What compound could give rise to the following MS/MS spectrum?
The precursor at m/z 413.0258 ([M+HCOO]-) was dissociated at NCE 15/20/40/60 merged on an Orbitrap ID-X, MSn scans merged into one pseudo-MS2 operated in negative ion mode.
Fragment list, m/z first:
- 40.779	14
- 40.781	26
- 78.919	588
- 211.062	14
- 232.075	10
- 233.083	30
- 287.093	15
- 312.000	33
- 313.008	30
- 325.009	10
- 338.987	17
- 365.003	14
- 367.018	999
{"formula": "C17H13BrN4O", "class": "Organoheterocyclic compounds > Diazanaphthalenes > Benzodiazines", "smiles": "C=CC(=O)Nc1ccc2ncnc(Nc3cccc(Br)c3)c2c1", "reported_from": "Homo sapiens"}
